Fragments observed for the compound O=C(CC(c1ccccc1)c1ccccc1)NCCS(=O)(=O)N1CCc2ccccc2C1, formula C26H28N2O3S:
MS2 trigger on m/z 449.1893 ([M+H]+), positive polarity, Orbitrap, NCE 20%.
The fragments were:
Large (above 30% of base peak): 134.096 [C9H12N+] 167.085 [C13H11+]
Medium (5-30%): 316.100 [C17H18NO3S+]
